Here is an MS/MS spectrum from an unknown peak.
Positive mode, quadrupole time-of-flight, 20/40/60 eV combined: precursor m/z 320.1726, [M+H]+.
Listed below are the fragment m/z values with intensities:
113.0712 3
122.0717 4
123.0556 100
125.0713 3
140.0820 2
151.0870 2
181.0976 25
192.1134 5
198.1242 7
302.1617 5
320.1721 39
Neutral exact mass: 319.1644
The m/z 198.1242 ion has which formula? C9H16N3O2+
Suggest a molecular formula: C15H21N5O3
Can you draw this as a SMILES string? CCn1cc(OC2COCC2NC(=O)c2n[nH]c(C)c2C)cn1
